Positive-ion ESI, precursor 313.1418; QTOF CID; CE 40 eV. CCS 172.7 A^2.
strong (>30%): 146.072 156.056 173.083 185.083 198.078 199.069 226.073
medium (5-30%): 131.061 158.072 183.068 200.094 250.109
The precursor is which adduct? [M+H]+
Theoretical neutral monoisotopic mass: 312.1335
MolecularFormula: C15H16N6O2
Fragment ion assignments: 226.073 C11H8N5O+, 198.078 C10H8N5+, 158.072 C9H8N3+, 156.056 C9H6N3+, 146.072 C8H8N3+
Proposed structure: CC(C)(C(N)=O)c1nc(Cc2nncn2-c2ccccc2)no1
